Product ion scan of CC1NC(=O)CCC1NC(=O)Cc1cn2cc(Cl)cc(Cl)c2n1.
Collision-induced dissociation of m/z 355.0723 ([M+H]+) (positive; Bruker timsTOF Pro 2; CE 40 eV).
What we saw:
strong (>30%): 112.0758 198.9829 225.9935 226.9775
medium (5-30%): 84.0802 227.9869 244.0047 337.0623
weak (<5%): 85.0649 172.9662
CCS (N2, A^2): 178.1
